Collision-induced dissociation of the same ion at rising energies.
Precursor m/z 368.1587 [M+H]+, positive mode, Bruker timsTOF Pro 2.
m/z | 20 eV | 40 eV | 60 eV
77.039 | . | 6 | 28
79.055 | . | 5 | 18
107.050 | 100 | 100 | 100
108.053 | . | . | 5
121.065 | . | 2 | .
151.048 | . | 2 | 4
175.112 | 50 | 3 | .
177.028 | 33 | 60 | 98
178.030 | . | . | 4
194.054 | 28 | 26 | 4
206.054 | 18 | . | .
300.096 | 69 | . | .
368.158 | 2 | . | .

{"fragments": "300.096 C13H13F3N3O2+; 206.054 C7H7F3N3O+; 194.054 C6H7F3N3O+; 177.028 C6H4F3N2O+; 175.112 C12H15O+; 107.050 C7H7O+", "formula": "C18H20F3N3O2", "smiles": "O=C(NCc1ccccc1OC1CCCC1)c1cnn(CC(F)(F)F)c1"}
